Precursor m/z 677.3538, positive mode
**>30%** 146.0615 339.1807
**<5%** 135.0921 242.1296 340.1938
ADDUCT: [2M+H]+
NEUTRAL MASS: 338.1743
FORMULA: C19H22N4O2
PRECURSOR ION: C38H45N8O4+
GROUPS: lactam; methoxy; nitrile; benzene ring; pyrazole
SMILES: COc1cc(C#N)ccc1Cn1nc(C)c(C2CCCC(=O)N2)c1C
NAME: 4-{[3,5-dimethyl-4-(6-oxopiperidin-2-yl)-1H-pyrazol-1-yl]methyl}-3-methoxybenzonitrile
INSTRUMENT: Bruker timsTOF Pro 2
COLLISION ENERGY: 20/40/60 eV combined
CCS: 247.4
